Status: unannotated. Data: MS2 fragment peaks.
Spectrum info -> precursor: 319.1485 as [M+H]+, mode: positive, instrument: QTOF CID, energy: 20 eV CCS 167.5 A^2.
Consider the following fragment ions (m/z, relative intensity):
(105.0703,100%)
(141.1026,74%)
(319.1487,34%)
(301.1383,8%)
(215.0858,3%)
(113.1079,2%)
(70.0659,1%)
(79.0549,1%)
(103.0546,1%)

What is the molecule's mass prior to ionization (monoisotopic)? 318.1402
Major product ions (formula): 301.1383 C17H21N2OS+, 141.1026 C7H13N2O+, 105.0703 C8H9+
What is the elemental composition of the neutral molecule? C17H22N2O2S
Proposed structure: Cc1ccc(CSCC(=O)NC2CCN(C3CC3)C2=O)cc1
